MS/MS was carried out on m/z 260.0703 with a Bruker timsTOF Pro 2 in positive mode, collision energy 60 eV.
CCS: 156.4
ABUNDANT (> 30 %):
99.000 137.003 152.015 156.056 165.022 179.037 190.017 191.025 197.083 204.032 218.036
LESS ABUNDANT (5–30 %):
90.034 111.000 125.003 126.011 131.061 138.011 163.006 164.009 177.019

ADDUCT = [M+H]+
NEUTRAL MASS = 259.0625
PRECURSOR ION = C12H11ClN5+
FRAGMENTS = 165.022 C8H6ClN2+, 163.006 C8H4ClN2+, 152.015 C7H5ClN2+, 131.061 C8H7N2+
FORMULA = C12H10ClN5
RDBE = 10
GROUPS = benzene ring; imidazole; aryl chloride
SMILES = Cn1c(-c2nccnc2N)nc2cc(Cl)ccc21
